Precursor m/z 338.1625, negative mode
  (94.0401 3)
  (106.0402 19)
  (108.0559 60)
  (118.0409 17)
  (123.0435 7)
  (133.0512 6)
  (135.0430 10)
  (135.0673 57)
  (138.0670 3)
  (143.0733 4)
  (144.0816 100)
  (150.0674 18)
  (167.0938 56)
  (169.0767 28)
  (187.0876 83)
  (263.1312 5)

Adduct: [M-H]-
Neutral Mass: 339.1695
Formula: C18H21N5O2
Groups: amide, methoxy, benzene ring, indole, pyrrolidine
Smiles: n1cn[nH]c1C1CC(OC)CN1C(=O)c1cc2c(C)cc(C)cc2[nH]1
Instrument: Bruker timsTOF Pro 2
Collision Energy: 40 eV
Ccs: 186.7
